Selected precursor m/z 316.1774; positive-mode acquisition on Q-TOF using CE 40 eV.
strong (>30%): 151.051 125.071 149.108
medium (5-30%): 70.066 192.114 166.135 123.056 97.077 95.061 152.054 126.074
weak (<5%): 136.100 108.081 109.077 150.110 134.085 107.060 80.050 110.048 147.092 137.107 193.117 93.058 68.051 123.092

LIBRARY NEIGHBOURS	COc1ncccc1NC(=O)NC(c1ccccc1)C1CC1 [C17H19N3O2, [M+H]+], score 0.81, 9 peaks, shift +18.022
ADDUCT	[M+H]+
FORMULA	C16H21N5O2
FRAGMENTS	192.114 C10H14N3O+; 151.051 C7H7N2O2+; 149.108 C9H13N2+; 125.071 C6H9N2O+; 70.066 C4H8N+
SMILES	Cc1n[nH]c(C)c1C1CCCN1C(=O)Nc1cccn(C)c1=O
